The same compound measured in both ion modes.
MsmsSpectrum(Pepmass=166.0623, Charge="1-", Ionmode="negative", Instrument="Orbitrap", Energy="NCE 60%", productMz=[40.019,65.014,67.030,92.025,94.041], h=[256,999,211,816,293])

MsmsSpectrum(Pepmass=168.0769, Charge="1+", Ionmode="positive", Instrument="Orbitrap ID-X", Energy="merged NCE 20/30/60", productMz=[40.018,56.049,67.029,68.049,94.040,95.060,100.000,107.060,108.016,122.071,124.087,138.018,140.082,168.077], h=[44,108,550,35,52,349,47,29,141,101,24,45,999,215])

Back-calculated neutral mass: 167.0696 from 166.0623 as [M-H]-, 167.0696 from 168.0769 as [M+H]+.
- What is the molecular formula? C7H9N3O2
- Determine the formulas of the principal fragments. from the [M-H]- precursor, 94.041 C4H4N3-; 92.025 C4H2N3-
- Give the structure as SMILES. CCNc1cncc(C(=O)O)n1
